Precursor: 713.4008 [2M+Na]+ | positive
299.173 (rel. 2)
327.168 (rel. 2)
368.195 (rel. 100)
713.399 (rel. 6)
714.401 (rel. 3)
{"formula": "C19H27N3O3", "fragments": "368.195 C19H27N3NaO3+", "groups": "amide", "smiles": "Cc1noc(C)c1NC(=O)CCNC(=O)C12CC3CC(CC(C3)C1)C2", "instrument": "Bruker timsTOF Pro 2", "collision_energy": "stepped 20/40/60 eV", "ccs": "264.0"}
